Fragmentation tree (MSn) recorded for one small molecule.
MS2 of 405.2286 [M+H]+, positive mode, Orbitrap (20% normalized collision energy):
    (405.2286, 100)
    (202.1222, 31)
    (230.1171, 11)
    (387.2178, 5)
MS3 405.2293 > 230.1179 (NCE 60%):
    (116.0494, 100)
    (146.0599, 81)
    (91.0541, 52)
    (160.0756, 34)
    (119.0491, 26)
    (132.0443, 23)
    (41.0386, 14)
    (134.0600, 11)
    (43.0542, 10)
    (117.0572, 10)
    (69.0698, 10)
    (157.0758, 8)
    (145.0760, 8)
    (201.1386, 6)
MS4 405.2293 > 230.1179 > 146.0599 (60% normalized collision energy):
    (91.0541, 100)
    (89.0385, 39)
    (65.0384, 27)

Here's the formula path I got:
C24H29N4O2+ -(C10H13N3)-> C14H16NO2+ -(C5H8O)-> C9H8NO+
What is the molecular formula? C24H28N4O2. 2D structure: CC(C)CC(C(=O)NCCCc1nc2ccccc2[nH]1)N1Cc2ccccc2C1=O.
